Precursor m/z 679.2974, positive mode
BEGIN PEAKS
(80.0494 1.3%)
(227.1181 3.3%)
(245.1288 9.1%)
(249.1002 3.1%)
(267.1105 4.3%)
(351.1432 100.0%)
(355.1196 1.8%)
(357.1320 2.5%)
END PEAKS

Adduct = [2M+Na]+
Formula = C17H20N4O3
Precursor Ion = C34H40N8NaO6+
Fragments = 351.1432 C17H20N4NaO3+; 267.1105 C14H16N2NaO2+; 249.1002 C14H14N2NaO+; 245.1288 C14H17N2O2+; 227.1181 C14H15N2O+
Smiles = Cc1noc(C2CC(O)CN2CC(=O)N2CCc3ccccc32)n1
Instrument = Bruker timsTOF Pro 2
Collision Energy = 20/40/60 eV combined
Ccs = 246.2
